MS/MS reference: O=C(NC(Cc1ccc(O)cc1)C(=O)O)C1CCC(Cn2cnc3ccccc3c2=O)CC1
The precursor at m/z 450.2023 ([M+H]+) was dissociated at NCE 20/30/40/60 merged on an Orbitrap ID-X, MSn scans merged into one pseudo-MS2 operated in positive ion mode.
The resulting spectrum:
| m/z | Abundance | ion |
| ----- | ----- | ----- |
| 55.054 | 36 | C4H7+ |
| 65.038 | 23 | C5H5+ |
| 67.054 | 40 | C5H7+ |
| 91.054 | 60 | C7H7+ |
| 92.049 | 23 | C6H6N+ |
| 95.049 | 22 | C6H7O+ |
| 95.085 | 80 | C7H11+ |
| 104.049 | 19 | C7H6N+ |
| 119.049 | 23 | C8H7O+ |
| 123.044 | 21 |  |
| 123.080 | 29 | C8H11O+ |
| 136.076 | 50 | C8H10NO+ |
| 147.055 | 100 | C8H7N2O+ |
| 165.054 | 32 | C9H9O3+ |
| 241.133 | 39 | C15H17N2O+ |
| 269.128 | 27 | C16H17N2O2+ |
